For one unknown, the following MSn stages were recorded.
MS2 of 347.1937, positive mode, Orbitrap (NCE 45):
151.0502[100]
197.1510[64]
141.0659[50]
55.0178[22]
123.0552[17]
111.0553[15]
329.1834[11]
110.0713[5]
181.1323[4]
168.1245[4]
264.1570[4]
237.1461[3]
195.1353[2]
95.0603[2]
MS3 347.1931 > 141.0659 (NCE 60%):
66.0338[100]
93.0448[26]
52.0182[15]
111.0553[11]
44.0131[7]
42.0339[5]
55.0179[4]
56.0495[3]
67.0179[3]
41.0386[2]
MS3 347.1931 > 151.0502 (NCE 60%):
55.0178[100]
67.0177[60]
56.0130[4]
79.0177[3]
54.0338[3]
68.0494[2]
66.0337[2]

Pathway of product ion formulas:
C15H23N8O2+ -(C8H16N6)-> C7H7N2O2+
adduct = [M+H]+
formula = C15H22N8O2
smiles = C(C(=O)NCc1nc(N(C)C)nc(N(C)C)n1)n1cnc(C)cc1=O
